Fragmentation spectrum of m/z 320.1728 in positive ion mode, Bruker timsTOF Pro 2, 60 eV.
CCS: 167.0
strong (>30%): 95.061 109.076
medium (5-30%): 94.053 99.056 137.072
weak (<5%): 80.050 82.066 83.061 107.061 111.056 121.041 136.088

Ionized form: [M+H]+. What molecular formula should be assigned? C15H21N5O3. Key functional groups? amide, pyrazole. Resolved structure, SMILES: Cn1cc(OC2COCC2NC(=O)CCc2ccnn2C)cn1.
